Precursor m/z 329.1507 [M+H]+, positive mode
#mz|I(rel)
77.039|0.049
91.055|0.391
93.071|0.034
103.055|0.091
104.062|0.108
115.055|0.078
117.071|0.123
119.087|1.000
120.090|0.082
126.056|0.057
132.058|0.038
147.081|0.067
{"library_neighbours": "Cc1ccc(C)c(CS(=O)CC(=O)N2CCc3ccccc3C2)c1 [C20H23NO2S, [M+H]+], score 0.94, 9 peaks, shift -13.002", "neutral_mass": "328.1423", "formula": "C18H20N2O4", "fragments": "147.081 C10H11O+; 126.056 C6H8NO2+; 119.087 C9H11+; 117.071 C9H9+; 115.055 C9H7+; 104.062 C8H8+; 103.055 C8H7+; 91.055 C7H7+", "smiles": "Cc1cc2c(cc1C)OC(C(=O)N1CC(c3cc(CO)on3)C1)C2", "instrument": "Bruker timsTOF Pro 2", "collision_energy": "60 eV", "ccs": "185.0"}
